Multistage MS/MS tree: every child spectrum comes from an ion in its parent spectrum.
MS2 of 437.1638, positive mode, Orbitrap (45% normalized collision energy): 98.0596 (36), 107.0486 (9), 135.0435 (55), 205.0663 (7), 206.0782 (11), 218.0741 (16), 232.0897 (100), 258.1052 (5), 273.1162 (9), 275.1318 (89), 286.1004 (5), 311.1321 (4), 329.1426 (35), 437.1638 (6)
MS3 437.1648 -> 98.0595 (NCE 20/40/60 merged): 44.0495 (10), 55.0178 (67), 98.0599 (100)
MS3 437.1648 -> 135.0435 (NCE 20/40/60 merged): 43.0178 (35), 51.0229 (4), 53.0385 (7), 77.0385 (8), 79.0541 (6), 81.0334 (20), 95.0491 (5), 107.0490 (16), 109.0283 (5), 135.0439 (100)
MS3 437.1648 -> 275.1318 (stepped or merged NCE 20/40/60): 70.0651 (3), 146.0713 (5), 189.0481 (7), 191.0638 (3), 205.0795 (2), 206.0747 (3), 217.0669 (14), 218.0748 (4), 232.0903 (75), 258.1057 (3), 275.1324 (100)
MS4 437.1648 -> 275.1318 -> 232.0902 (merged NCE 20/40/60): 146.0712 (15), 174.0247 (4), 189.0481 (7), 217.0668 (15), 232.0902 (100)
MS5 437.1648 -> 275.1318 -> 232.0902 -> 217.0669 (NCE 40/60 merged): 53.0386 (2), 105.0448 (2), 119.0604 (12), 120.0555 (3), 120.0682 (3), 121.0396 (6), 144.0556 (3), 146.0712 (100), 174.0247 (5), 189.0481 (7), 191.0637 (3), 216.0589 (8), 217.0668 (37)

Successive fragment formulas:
C23H25N4O3S+ -(C18H17N3O2S)-> C5H8NO+
C23H25N4O3S+ -(C15H18N4OS)-> C8H7O2+
C23H25N4O3S+ -(C9H6O3)-> C14H19N4S+ -(C2H5N)-> C12H14N3S+ -(CH3)-> C11H11N3S+
adduct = [M+H]+
formula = C23H24N4O3S
smiles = CCc1csc(-c2ccc(N3CCN(C(=O)C4COc5ccccc5O4)CC3)nc2)n1
name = 1-(2,3-DIHYDRO-1,4-BENZODIOXINE-2-CARBONYL)-4-[5-(4-ETHYL-1,3-THIAZOL-2-YL)PYRIDIN-2-YL]PIPERAZINE
